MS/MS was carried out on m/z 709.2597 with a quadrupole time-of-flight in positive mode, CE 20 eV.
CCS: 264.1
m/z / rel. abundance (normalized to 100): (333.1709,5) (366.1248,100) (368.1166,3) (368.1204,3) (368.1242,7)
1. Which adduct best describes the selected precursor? [2M+Na]+
2. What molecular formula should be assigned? C18H21N3O2S
3. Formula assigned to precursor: C36H42N6NaO4S2+
4. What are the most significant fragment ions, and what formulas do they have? 366.1248 C18H21N3NaO2S+
5. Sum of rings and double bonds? 10
